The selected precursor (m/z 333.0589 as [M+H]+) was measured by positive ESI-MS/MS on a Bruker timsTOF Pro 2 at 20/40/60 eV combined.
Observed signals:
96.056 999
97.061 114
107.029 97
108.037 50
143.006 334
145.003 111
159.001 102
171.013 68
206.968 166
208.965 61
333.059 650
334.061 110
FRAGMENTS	206.968 C7H5ClFO2S+; 143.006 C7H5ClF+; 96.056 C4H6N3+
FORMULA	C12H14ClFN4O2S
RDBE	7
GROUPS	sulfonamide, benzene ring, aryl fluoride, aryl chloride
SMILES	Cc1cc(S(=O)(=O)N(C)Cc2ncnn2C)c(Cl)cc1F
